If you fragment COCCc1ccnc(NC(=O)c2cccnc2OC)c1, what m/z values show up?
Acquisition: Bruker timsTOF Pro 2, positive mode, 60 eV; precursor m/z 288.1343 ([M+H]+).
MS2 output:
77.0395 ... 0.156 C6H5+; 78.0347 ... 1.000 C5H4N+; 80.0503 ... 0.200 C5H6N+
93.0215 ... 0.043 C5H3NO+; 104.0498 ... 0.064 C7H6N+; 106.0295 ... 0.096 C6H4NO+
108.0451 ... 0.192 C6H6NO+; 136.0399 ... 0.349 C7H6NO2+
